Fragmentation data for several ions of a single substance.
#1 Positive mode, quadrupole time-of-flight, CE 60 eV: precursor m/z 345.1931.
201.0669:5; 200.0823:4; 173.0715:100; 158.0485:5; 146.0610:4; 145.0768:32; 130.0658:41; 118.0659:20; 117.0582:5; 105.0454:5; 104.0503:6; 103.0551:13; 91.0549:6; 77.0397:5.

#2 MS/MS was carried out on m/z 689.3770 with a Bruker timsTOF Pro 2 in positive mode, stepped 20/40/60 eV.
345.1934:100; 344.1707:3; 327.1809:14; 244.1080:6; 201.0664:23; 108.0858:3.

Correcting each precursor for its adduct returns 344.1858 from 345.1931 as [M+H]+; 344.1849 from 689.3770 as [2M+H]+.
{"formula": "C18H24N4O3", "fragments": "from the [M+H]+ precursor, 173.0715 C10H9N2O+, 145.0768 C9H9N2+, 130.0658 C9H8N+, 118.0659 C8H8N+, 104.0503 C7H6N+", "smiles": "Cc1c[nH]c(=O)n1-c1cccc(C(=O)N2CCN(CC(C)O)CC2)c1"}
